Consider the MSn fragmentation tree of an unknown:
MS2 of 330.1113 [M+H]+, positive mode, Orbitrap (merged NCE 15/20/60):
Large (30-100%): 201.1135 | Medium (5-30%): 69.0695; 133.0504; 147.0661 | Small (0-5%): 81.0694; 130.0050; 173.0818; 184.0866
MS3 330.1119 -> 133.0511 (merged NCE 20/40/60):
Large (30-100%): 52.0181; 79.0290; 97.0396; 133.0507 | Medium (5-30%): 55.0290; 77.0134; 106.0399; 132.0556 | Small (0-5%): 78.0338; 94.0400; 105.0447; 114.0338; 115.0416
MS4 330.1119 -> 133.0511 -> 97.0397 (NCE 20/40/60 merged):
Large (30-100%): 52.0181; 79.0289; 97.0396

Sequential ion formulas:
C16H17ClN5O+ -(C10H12ClNO)-> C6H5N4+
{"formula": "C16H16ClN5O", "smiles": "N#Cc1nccnc1N1CCC(COc2ccncc2Cl)CC1"}
